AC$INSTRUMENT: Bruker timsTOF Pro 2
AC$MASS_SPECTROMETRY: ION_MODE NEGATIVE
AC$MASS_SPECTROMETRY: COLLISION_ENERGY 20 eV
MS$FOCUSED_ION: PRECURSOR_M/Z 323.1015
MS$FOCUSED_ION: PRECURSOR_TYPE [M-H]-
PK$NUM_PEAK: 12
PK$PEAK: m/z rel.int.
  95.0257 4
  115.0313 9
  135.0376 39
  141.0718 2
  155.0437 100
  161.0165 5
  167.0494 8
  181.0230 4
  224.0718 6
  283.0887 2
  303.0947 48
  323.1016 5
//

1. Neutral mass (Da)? 324.1086
2. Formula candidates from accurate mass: C16H15F3N2O2 (+0.7 ppm), C10H20N4O6S (-4.9 ppm), C11H18F2N4O3S (+6.2 ppm), C15H23Cl2FO2 (+8.8 ppm); 64 CHNOPSFCl formulas within 10 ppm
3. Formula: C16H15F3N2O2
4. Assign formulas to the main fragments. 303.0947 C16H13F2N2O2-; 224.0718 C14H10NO2-; 181.0230 C5H4F3N2O2-; 167.0494 C12H7O-; 161.0165 C5H3F2N2O2-; 155.0437 C4H6F3N2O-; 135.0376 C4H5F2N2O-; 115.0313 C4H4FN2O-
5. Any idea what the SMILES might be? O=C(CNC(=O)Cc1ccc2ccccc2c1)NCC(F)(F)F
